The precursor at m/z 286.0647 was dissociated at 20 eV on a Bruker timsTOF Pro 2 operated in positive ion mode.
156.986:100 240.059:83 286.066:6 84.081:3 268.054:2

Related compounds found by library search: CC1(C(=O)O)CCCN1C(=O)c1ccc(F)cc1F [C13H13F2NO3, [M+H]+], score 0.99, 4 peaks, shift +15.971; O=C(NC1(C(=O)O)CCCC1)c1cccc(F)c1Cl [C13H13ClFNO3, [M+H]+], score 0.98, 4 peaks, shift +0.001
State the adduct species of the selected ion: [M+H]+
Formula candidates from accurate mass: C6H13ClFN7OS (-0.2 ppm), C13H13ClFNO3 (+2.2 ppm), C11H9F6NO (-4.9 ppm); 42 CHNOPSFCl formulas within 10 ppm
What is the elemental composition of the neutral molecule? C13H13ClFNO3
Write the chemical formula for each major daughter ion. 240.059 C12H12ClFNO+; 156.986 C7H3ClFO+
Identify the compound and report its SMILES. O=C(O)C1CCCCN1C(=O)c1cccc(F)c1Cl
